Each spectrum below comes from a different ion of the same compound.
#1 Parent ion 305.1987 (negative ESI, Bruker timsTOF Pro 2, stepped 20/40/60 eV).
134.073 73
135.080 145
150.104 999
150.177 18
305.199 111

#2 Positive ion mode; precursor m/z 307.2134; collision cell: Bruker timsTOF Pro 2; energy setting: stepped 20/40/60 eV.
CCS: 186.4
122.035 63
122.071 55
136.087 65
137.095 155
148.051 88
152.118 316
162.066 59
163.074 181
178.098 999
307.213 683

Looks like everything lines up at 306.2060 from 305.1987 as [M-H]-; 306.2061 from 307.2134 as [M+H]+ neutral.
{"formula": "C16H26N4O2", "fragments": "from the [M-H]- precursor, 150.104 C8H12N3-, 134.073 C7H8N3-", "smiles": "C(C)(C)(C)c1ncc(NC(=O)NC(C)C2CCOCC2)cn1"}
